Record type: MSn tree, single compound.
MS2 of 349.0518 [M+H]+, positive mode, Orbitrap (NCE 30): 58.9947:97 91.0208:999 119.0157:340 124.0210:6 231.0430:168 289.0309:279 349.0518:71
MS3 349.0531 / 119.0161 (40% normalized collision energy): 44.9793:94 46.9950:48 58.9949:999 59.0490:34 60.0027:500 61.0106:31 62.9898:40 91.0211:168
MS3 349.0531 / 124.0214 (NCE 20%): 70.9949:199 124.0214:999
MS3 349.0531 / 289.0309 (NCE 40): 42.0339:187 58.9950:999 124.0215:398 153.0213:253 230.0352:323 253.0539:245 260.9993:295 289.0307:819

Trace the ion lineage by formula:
C15H14ClN4O2S+, minus C11H7ClN4 gives C4H7O2S+
C15H14ClN4O2S+, minus C2H4O2 gives C13H10ClN4S+
1. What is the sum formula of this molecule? C15H13ClN4O2S
2. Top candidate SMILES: COC(=O)C(C)Sc1ccc2nnc(-c3ccc(Cl)cc3)n2n1
